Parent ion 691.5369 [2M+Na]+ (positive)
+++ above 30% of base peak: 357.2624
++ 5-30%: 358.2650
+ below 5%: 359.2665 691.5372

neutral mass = 334.2733
formula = C19H34N4O
instrument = Bruker timsTOF Pro 2
collision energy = 20/40/60 eV combined
ccs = 275.1
